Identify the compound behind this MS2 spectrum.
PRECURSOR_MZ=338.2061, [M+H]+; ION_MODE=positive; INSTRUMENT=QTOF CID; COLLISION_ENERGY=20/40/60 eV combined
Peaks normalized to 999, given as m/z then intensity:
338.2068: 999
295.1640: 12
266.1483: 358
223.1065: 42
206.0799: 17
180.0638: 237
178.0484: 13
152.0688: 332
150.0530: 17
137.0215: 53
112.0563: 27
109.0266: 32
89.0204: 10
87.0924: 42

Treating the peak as [M+H]+ leaves a neutral of 338.2061 - 1.0073 = 337.1988 Da.
Formula: C15H26F3N3O2, +3.3 ppm, RDBE 3 (one of 25 candidates at 10 ppm).
Can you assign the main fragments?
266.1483 C11H19F3N3O+, loss of C4H8O
223.1065 C9H14F3N2O+, loss of C6H13NO
180.0638 C7H9F3NO+, loss of C8H18N2O
152.0688 C6H9F3N+, loss of C9H18N2O2
137.0215 C5H4F3O+, loss of C10H23N3O
109.0266 C4H4F3+, loss of C11H23N3O2
87.0924 C4H11N2+, loss of C11H16F3NO2
For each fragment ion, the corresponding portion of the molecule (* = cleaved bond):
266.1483 *N1CCN(C(=O)C2CN(C)CC2C(F)(F)F)CC1
180.0638 *C(=O)C1CN(C)CC1C(F)(F)F
152.0688 *C1CN(C)CC1C(F)(F)F
87.0924 *N1CCN(*)CC1
Best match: CN1CC(C(=O)N2CCN(C(C)(C)CO)CC2)C(C(F)(F)F)C1 [C15H26F3N3O2]
